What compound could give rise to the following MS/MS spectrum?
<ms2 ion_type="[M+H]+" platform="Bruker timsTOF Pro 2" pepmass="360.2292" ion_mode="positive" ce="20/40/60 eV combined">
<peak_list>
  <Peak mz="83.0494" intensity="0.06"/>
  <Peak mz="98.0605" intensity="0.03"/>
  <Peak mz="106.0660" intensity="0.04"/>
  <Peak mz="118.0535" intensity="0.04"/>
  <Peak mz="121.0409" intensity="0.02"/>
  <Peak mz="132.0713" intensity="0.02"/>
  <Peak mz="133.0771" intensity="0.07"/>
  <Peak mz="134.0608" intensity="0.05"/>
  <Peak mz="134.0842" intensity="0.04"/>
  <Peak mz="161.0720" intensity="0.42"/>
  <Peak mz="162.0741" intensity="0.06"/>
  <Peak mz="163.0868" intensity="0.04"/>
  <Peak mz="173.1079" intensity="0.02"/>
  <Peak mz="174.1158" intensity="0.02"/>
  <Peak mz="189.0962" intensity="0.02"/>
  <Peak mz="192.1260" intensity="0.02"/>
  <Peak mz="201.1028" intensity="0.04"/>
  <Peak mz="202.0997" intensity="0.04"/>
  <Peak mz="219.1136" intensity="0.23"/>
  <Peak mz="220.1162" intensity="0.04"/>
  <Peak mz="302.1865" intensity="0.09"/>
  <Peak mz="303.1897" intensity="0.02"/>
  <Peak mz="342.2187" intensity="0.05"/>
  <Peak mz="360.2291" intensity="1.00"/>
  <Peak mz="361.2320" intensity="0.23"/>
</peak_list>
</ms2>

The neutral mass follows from [M+H]+ as 360.2292 - 1.0073 = 359.2219 Da.
The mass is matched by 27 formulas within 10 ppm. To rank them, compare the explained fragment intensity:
C20H29N3O3 +2.9 ppm, 77%
C18H34NO4P -1.7 ppm, 67%
C19H34ClNO3 -2.2 ppm, 56%
C20H29N3O3 explains the most fragment signal, so it is taken as the formula (+2.9 ppm, 8 rings plus double bonds).
Given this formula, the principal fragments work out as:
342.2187 C20H28N3O2+, loss of water (H2O)
302.1865 C17H24N3O2+, loss of C3H6O
219.1136 C12H15N2O2+, loss of C8H15NO
163.0868 C9H11N2O+, loss of C11H19NO2
161.0720 C9H9N2O+, loss of C11H21NO2
134.0842 C8H10N2+, loss of C12H20NO3
134.0608 C8H8NO+, loss of C12H22N2O2
133.0771 C8H9N2+, loss of C12H21NO3
83.0494 C5H7O+, loss of C15H23N3O2
Fragment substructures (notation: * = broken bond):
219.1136 *C(=O)c1ccc(N2CC(C)OC(C)C2)nc1
161.0720 *c1ccc(C(=O)N(*)C2CC2)cn1
83.0494 *CC1CCOC1
Note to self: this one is CC1CN(c2ccc(C(=O)N(CC3CCOC3)C3CC3)cn2)CC(C)O1, C20H29N3O3.
